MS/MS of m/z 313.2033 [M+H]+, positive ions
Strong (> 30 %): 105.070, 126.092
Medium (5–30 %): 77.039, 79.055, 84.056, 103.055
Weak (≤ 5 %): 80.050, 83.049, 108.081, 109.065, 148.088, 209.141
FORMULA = C18H24N4O
DIAGNOSTIC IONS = 77.039 = phenyl
SMILES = CC(c1ccccc1)n1ccc(NC(=O)CC2CCCNC2)n1
NAME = N-[1-(1-phenylethyl)-1H-pyrazol-3-yl]-2-(piperidin-3-yl)acetamide
INSTRUMENT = Bruker timsTOF Pro 2
COLLISION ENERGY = 40 eV
CCS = 177.6
